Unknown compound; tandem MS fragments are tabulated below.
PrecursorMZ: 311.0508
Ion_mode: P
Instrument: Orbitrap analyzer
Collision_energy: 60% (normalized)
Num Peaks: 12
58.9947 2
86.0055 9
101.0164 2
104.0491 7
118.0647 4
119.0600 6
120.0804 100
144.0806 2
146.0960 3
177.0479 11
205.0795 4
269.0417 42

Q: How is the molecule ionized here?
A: [M+H]+
Q: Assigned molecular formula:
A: C13H14N2O3S2
Q: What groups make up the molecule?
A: aniline nitrogen, thioether, benzene ring
Q: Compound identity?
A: N-(5,5-dioxido-3-phenyltetrahydrothieno[3,4-d][1,3]thiazol-2(3H)-ylidene)acetamide
Q: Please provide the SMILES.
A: O=C(C)N=C1SC2CS(=O)(=O)CC2N1c1ccccc1
